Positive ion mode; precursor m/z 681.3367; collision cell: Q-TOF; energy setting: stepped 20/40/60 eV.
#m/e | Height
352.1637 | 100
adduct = [2M+Na]+
formula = C18H23N3O3
rdbe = 9
groups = amide, tertiary amine, nitrile, benzene ring
smiles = C1(C(=O)N2CCCN(Cc3ccc(C#N)cc3)CC2)COCCO1
